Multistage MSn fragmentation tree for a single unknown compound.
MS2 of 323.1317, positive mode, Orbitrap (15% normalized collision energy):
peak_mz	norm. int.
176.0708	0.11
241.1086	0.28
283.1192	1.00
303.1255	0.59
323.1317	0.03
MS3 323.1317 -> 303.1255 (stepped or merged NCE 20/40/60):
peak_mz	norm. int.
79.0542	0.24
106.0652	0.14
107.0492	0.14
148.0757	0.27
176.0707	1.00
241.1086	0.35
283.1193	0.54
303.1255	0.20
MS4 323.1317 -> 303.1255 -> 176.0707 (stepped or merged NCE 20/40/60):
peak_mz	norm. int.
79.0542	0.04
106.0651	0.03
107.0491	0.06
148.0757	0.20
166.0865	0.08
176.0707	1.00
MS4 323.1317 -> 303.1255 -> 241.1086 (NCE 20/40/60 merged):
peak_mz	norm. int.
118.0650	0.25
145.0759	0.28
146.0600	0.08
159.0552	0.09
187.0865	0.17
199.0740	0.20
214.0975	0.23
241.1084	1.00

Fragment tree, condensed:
C15H17F2N4O2+ -(FH)-> C15H16FN4O2+ -(C5H6FN3)-> C10H10NO2+
C15H17F2N4O2+ -(FH)-> C15H16FN4O2+ -(C2H3FO)-> C13H13N4O+
Ionization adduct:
[M+H]+
Deduce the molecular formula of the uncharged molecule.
C15H16F2N4O2
Structural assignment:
CC(=O)Nc1cc(C(=O)Nc2cnn(C)c2C(F)F)ccc1C
Compound:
N-[5-(difluoromethyl)-1-methyl-1H-pyrazol-4-yl]-3-acetamido-4-methylbenzamide
